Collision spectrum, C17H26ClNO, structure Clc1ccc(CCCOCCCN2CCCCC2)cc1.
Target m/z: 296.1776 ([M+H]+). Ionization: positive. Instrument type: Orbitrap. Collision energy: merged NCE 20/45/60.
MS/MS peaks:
x: 55.054, RelativeIntensity: 5, ion: C4H7+
x: 70.065, RelativeIntensity: 8, ion: C4H8N+
x: 84.081, RelativeIntensity: 2, ion: C5H10N+
x: 98.096, RelativeIntensity: 100, ion: C6H12N+
x: 125.015, RelativeIntensity: 15, ion: C7H6Cl+
x: 126.128, RelativeIntensity: 38, ion: C8H16N+
x: 296.178, RelativeIntensity: 61, ion: C17H27ClNO+
